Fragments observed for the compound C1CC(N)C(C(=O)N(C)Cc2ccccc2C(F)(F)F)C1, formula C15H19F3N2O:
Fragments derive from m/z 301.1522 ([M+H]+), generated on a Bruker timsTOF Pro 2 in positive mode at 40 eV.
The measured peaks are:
- Strong (above 30% of base peak): 159.0058	159.0424
- Medium (5-30%): 69.0700	84.0808	112.0761	150.0719	170.0779	190.0844
Ion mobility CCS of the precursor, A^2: 164.4
